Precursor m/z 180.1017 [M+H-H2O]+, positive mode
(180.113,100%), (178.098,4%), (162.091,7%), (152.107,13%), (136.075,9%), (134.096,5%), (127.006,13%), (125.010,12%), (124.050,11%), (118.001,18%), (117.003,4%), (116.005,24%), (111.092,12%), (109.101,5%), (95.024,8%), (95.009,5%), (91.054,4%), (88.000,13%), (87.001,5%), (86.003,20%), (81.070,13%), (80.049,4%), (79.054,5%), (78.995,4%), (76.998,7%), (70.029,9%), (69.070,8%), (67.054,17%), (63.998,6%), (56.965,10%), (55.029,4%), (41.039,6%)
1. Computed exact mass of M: 197.1052
2. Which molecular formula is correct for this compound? C10H15NO3
3. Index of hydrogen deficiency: 4
4. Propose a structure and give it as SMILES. C1CCCC2NC(=O)CC(C(=O)O)C12
5. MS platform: Orbitrap ID-X
6. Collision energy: merged NCE 20/45/60
